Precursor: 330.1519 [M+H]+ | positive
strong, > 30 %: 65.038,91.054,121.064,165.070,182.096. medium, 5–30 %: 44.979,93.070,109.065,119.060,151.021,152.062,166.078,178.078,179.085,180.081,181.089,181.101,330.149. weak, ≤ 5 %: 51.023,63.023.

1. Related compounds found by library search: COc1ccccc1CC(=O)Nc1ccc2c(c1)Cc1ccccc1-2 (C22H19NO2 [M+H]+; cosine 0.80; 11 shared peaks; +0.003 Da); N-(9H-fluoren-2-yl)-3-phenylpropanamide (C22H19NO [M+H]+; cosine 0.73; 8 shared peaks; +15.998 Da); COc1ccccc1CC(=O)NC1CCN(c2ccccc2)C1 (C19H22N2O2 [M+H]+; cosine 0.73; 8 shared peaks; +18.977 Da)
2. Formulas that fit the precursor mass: C19H23NO2S (-1.0 ppm), C12H23N7S2 (-3.1 ppm), C13H29Cl2N3S (-4.0 ppm); 20 CHNOPSFCl formulas within 5 ppm
3. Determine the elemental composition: C19H23NO2S
4. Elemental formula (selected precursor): C19H24NO2S+
5. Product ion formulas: 151.021 C8H7OS+; 121.064 C8H9O+; 91.054 C7H7+
6. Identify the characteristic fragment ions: 91.054 = benzyl/tropylium
7. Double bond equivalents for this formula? 9
8. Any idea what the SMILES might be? CCOCCCNC(=O)C(Sc1ccccc1)c1ccccc1
9. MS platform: Orbitrap ID-X, MSn scans merged into one pseudo-MS2
10. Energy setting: NCE 20/30/40/60 merged
